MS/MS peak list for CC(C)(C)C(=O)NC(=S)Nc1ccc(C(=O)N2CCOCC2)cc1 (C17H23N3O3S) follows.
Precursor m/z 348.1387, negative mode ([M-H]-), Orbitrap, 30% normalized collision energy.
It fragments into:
over 30% at m/z 100.076 [C5H10NO-].
5 to 30% at m/z 205.098 [C11H13N2O2-]; 230.094; 289.157.
up to 5% at m/z 57.975 [CNS-].
